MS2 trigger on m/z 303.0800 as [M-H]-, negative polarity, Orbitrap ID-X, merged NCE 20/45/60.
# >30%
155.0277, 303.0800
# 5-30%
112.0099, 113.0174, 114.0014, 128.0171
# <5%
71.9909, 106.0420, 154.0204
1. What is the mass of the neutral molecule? 304.0882
2. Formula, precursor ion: C15H15N2O3S-
3. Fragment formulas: 155.0277 C6H7N2OS-; 128.0171 C5H6NOS-; 113.0174 C4H5N2S-; 112.0099 C4H4N2S-; 106.0420 C7H6O-
4. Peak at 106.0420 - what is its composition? C7H6O-
5. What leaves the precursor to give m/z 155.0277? C9H8O2
6. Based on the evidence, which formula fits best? C15H16N2O3S
7. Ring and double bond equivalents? 9
8. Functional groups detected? amide; ketone; methoxy; benzene ring; thiazole
9. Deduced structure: COc1ccc(CC(=O)Nc2nc(C)c(C(C)=O)s2)cc1
